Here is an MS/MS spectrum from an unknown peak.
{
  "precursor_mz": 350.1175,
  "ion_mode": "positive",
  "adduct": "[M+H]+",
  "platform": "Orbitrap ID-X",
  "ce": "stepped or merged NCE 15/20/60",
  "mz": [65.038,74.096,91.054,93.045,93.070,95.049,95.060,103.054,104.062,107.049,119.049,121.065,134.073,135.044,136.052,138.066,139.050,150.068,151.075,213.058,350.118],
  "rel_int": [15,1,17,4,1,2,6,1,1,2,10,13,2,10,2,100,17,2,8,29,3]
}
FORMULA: C16H19N3O4S
SMILES: COc1cc(C(C)NC(=O)c2ccc(C)nn2)ccc1S(C)(=O)=O
